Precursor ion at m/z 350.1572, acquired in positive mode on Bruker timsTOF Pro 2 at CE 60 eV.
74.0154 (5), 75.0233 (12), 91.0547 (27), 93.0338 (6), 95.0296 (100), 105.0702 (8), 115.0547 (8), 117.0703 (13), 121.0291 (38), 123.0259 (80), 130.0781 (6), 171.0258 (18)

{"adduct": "[M+H]+", "candidate_formulas": "C19H21F2NO3 (+2.8 ppm), C12H24N5O5P (-4.5 ppm), C12H24FN7S2 (-5.6 ppm), C17H20F5NO (+9.8 ppm); 56 CHNOPSFCl formulas within 10 ppm", "formula": "C19H21F2NO3", "rdbe": "9", "smiles": "C(O)C(C)(CNC(=O)c1ccccc1OC(F)F)Cc1ccccc1"}
